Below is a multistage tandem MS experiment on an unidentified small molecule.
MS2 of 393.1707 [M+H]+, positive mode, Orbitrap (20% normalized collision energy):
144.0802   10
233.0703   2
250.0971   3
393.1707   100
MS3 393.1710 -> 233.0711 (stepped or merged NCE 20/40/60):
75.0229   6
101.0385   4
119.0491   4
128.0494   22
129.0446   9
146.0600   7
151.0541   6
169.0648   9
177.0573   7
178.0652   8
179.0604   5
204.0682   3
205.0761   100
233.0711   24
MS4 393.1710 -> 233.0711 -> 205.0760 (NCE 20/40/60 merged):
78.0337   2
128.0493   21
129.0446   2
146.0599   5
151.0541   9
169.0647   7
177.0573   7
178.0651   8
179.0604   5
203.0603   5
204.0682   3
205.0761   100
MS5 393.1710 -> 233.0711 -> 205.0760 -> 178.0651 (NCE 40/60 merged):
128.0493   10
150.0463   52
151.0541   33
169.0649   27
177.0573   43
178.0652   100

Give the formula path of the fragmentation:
C25H21N4O+ -(C10H12N2)-> C15H9N2O+ -(CO)-> C14H9N2+ -(CHN)-> C13H8N+
Molecular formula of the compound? C25H20N4O. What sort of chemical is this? Quinolines and derivatives / Quinoline carboxamides. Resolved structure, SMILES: O=C(NCCc1c[nH]c2ccccc12)c1cc(-c2cccnc2)nc2ccccc12.
